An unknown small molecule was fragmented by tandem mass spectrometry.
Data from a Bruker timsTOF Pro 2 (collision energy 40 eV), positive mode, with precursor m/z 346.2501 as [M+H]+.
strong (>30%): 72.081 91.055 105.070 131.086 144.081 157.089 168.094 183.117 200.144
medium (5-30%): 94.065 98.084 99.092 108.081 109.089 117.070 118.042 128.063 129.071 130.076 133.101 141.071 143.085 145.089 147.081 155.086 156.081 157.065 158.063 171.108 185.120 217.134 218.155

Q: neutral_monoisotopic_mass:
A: 345.2416
Q: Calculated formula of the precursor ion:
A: C20H32N3O2+
Q: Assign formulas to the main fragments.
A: 200.144 C14H18N+, 185.120 C13H15N+, 157.089 C11H11N+, 144.081 C10H10N+, 131.086 C10H11+, 129.071 C10H9+, 91.055 C7H7+, 72.081 C4H10N+
Q: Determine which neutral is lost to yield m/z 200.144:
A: C6H14N2O2
Q: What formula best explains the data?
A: C20H31N3O2
Q: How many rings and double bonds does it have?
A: 7
Q: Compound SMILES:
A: CN1CCN(Cc2ccc(C(=O)N(CC(C)(C)O)C3CC3)cc2)CC1
